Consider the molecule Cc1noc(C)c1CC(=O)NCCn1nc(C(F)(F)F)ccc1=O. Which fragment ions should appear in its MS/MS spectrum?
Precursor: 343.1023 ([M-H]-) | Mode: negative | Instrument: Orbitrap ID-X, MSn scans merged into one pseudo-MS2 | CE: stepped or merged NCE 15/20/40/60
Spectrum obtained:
-----
163.0123 (I=1.000)
115.0001 (I=0.535)
66.9989 (I=0.348)
87.0052 (I=0.173)
94.9940 (I=0.144)
41.0031 (I=0.083)
135.0064 (I=0.020)
-----
